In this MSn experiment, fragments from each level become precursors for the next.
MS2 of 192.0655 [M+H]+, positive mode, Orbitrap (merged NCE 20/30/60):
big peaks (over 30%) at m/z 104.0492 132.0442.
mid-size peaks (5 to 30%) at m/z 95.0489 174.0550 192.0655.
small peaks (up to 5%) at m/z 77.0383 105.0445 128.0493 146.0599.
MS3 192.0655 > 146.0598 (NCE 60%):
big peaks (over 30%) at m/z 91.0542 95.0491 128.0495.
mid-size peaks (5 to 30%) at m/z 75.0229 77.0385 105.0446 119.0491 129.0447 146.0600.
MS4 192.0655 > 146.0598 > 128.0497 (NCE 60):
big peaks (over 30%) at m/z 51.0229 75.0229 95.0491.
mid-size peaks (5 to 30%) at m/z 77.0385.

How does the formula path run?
C10H10NO3+ -(CH2O2)-> C9H8NO+ -(H2O)-> C9H6N+
What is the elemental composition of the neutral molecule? C10H9NO3. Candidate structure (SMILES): O=C(O)CC1NC(=O)c2ccccc21.
